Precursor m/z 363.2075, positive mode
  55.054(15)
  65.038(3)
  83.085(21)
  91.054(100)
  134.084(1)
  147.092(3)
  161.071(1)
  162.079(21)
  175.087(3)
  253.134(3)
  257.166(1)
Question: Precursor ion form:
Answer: [M+H]+
Question: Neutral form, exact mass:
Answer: 362.1994
Question: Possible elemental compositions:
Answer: C23H26N2O2 (+2.2 ppm), C21H31O3P (-2.4 ppm), C15H27F5N2O2 (+2.6 ppm), C15H30N4O4S (+4.0 ppm); 23 CHNOPSFCl formulas within 5 ppm
Question: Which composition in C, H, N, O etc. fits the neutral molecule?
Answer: C23H26N2O2
Question: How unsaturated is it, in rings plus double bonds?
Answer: 12
Question: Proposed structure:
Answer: O=C(Nc1ccc2c(c1)CCC(=O)N2Cc1ccccc1)C1CCCCC1
Question: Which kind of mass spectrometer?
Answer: Orbitrap ID-X
Question: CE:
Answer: 60% (normalized)
